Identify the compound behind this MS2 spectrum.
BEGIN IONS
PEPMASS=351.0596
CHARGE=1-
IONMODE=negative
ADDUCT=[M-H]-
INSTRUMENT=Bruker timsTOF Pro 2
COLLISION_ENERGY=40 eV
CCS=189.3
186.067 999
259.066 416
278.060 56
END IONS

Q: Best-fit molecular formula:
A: C14H16N4O3S2
Q: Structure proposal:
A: c1(NC(=O)c2ccc(N3CCCS3(=O)=O)cc2C)nnc(C)s1
